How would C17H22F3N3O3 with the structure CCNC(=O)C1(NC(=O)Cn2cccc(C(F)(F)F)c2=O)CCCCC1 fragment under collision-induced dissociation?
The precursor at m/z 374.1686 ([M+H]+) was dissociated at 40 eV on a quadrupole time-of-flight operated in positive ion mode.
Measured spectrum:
mz:98.0969 int:71 = C6H12N+; mz:146.0220 int:4 = C6H3F3N+; mz:148.0374 int:27 = C6H5F3N+; mz:154.1233 int:2 = C9H16NO+; mz:176.0323 int:79 = C7H5F3NO+; mz:204.0271 int:100 = C8H5F3NO2+
CCS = 178.9
